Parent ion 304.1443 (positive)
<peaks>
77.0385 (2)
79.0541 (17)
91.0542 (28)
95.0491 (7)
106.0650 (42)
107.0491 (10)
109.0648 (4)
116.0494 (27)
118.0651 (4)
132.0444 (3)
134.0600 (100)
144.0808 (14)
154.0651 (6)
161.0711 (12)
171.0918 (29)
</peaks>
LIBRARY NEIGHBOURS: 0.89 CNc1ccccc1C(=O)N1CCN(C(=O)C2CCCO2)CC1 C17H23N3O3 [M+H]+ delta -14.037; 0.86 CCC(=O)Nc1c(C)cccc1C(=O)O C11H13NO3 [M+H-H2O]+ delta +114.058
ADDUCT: [M+H]+
FORMULA: C19H17N3O
FRAGMENTS: 171.0918 C11H11N2+, 161.0711 C9H9N2O+, 144.0808 C10H10N+, 134.0600 C8H8NO+, 116.0494 C8H6N+, 106.0650 C7H8N+, 91.0542 C7H7+, 79.0541 C6H7+
CLASS: Indoles and derivatives / Pyridoindoles
NP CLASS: Alkaloids / Anthranilic acid alkaloids
SMILES: CN1c2ccccc2C(=O)N2CCc3c([nH]c4ccccc34)C21
NAME: Evodiamine
REPORTED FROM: Tetradium ruticarpum, Zanthoxylum rhetsum
INSTRUMENT: Orbitrap ID-X
COLLISION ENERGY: 60% (normalized)
